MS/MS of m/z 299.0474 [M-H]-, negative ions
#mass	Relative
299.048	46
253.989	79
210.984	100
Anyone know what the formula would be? C12H14Cl2N4O. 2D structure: CC(NC(=O)N(C)C)c1nc2cc(Cl)c(Cl)cc2[nH]1. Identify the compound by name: 1-[1-(5,6-dichloro-1H-1,3-benzodiazol-2-yl)ethyl]-3,3-dimethylurea. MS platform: Bruker timsTOF Pro 2. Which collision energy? 20 eV. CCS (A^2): 168.8.
